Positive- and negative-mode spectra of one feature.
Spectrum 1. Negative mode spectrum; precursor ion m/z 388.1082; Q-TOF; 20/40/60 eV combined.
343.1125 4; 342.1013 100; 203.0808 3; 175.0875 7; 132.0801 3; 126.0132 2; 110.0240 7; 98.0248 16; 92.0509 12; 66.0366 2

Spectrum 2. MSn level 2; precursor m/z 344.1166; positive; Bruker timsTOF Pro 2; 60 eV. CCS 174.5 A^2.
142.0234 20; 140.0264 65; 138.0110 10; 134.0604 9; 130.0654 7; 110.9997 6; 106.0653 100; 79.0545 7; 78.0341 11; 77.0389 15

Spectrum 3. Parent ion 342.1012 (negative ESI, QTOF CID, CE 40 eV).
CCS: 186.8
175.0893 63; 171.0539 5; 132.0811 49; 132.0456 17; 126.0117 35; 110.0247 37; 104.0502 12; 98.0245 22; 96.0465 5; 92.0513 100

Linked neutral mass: 343.1100 from 388.1082 as [M+HCOO]-; 343.1093 from 344.1166 as [M+H]+; 343.1085 from 342.1012 as [M-H]-
Formula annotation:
C18H18ClN3O2
Which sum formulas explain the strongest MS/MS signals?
from the [M+HCOO]- precursor, 342.1013 C18H17ClN3O2-; 175.0875 C10H11N2O-; 110.0240 C5H4NO2-; 98.0248 C4H4NO2-; 92.0509 C6H6N-
Enter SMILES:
O=C(CCc1ccncc1)NC1CCN(c2ccc(Cl)cc2)C1=O
